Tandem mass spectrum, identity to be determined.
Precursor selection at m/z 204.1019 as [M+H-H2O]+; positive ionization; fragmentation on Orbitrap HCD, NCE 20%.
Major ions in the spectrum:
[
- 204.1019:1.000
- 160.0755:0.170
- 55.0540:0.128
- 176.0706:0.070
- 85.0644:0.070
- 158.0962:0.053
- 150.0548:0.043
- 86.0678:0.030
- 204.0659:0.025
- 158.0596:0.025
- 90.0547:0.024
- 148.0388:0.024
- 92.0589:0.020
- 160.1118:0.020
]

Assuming [M+H-H2O]+, subtracting the adduct gives 204.1019 + 17.0033 = 221.1052 Da for the neutral.
For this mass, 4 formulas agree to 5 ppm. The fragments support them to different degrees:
C12H15NO3 0.0 ppm, 93%
C7H16ClN5O +3.8 ppm, 48%
C6H16N5O2P +4.6 ppm, 54%
Anyone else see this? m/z 158.0962 fits C11H12N+ from C12H15NO3 but nothing from C6H16N5O2P.
Assigned: C12H15NO3; ppm error 0.0; rings + double bonds 6.
Working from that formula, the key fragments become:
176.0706 C10H10NO2+, loss of ethylene (C2H4)
160.0755 C10H10NO+, loss of C2H4O
158.0962 C11H12N+, loss of formic acid (or H2O + CO) (CH2O2)
150.0548 C8H8NO2+, loss of C4H6
85.0644 C5H9O+, loss of C7H5NO
55.0540 C4H7+, loss of C8H7NO2
Annotation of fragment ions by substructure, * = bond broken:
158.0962 *c1ccc(N2CCC(*)CC2)cc1
85.0644 *CCC(O)CC*
It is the C12H15NO3 compound drawn as C1CN(c2ccc(C(=O)O)cc2)CCC1O.
